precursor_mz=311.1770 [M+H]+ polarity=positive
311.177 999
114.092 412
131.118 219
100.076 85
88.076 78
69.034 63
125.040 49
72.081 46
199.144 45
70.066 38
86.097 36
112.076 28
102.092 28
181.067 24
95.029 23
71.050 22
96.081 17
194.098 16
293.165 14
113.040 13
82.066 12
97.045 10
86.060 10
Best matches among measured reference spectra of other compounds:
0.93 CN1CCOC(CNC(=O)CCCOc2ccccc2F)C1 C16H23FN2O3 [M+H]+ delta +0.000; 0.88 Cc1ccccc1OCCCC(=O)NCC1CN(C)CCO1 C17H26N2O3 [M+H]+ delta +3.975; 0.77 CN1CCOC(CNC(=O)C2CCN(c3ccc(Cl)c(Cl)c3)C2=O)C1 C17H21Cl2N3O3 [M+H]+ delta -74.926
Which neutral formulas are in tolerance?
C16H23FN2O3 (+1.5 ppm), C12H22N8S (+2.9 ppm), C11H24ClFN6O (+4.2 ppm), C19H22N2O2 (+5.1 ppm), C14H22F4N2O (+9.3 ppm); 25 CHNOPSFCl formulas within 10 ppm
Formula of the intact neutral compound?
C16H23FN2O3
Annotate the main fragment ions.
131.118 C6H15N2O+; 114.092 C6H12NO+; 100.076 C5H10NO+; 88.076 C4H10NO+; 69.034 C4H5O+
Fingerprint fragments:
100.076 = methylene-morpholinium
In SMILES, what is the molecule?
CN1CCOC(CNC(=O)CCCOc2cccc(F)c2)C1
Instrument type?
Bruker timsTOF Pro 2
Collision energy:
20/40/60 eV combined
Collision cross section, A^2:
162.0
